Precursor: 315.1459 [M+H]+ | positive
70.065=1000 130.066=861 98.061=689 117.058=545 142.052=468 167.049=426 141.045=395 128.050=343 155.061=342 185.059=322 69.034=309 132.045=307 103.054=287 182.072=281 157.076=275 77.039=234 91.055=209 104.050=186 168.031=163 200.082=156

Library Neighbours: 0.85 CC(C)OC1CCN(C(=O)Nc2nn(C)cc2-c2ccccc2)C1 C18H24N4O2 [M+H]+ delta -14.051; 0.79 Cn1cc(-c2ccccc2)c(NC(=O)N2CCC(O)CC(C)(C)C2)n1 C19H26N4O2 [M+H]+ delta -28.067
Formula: C16H18N4O3
Precursor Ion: C16H19N4O3+
Fragments: 142.052 C9H6N2+; 141.045 C9H5N2+; 128.050 C9H6N+; 98.061 C5H8NO+; 70.065 C4H8N+
Diagnostic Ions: 77.039 = phenyl; 70.065 = pyrrolinium (proline/pyrrolidine immonium)
Name: 1-[(1-methyl-4-phenyl-1H-pyrazol-3-yl)carbamoyl]pyrrolidine-3-carboxylic acid
Smiles: Cn1cc(-c2ccccc2)c(NC(=O)N2CCC(C(=O)O)C2)n1
Instrument: Bruker timsTOF Pro 2
Collision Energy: 60 eV
Ccs: 175.6
